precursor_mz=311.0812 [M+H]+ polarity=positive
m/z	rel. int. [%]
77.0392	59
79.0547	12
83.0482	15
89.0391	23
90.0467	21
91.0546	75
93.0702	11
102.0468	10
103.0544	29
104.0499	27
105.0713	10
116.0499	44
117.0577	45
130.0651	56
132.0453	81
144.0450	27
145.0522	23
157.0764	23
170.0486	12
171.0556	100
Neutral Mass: 310.0736
Candidate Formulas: C12H20ClFN2S2 (-0.4 ppm), C17H14ClF3 (+1.0 ppm), C12H14N4O4S (+1.1 ppm), C6H17Cl2FN6O3 (+5.2 ppm), C14H18ClF3S (-9.9 ppm); 68 CHNOPSFCl formulas within 10 ppm
Formula: C12H14N4O4S
Diagnostic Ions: 91.0546 = benzyl/tropylium; 77.0392 = phenyl
Smiles: CCc1ccc(NS(=O)(=O)c2cnnn2C)c(C(=O)O)c1
Instrument: Bruker timsTOF Pro 2
Collision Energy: 60 eV
Ccs: 166.5
